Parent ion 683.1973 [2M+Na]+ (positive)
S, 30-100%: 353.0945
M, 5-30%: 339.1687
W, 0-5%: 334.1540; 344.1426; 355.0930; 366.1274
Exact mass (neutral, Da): 330.1038
Deduce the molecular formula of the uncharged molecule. C17H18N2O3S
Instrument: Bruker timsTOF Pro 2
Energy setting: stepped 20/40/60 eV
Collision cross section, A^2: 249.1
